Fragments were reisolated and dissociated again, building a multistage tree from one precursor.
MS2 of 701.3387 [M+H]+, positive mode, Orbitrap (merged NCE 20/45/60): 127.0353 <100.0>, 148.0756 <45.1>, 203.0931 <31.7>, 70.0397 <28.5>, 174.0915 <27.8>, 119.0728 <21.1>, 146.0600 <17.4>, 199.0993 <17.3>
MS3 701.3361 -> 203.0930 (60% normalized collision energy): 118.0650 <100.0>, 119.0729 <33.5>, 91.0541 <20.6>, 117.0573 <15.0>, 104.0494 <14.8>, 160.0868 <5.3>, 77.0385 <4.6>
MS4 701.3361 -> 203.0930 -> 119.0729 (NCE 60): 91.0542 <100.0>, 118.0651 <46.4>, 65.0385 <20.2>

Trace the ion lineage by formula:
C37H43F2N8O4+ -(C27H32F2N4O3)-> C10H11N4O+ -(C2H2N3O)-> C8H9N+
{"formula": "C37H42F2N8O4", "name": "Posaconazole", "smiles": "CCC(C(C)O)n1ncn(-c2ccc(N3CCN(c4ccc(OCC5COC(Cn6cncn6)(c6ccc(F)cc6F)C5)cc4)CC3)cc2)c1=O"}
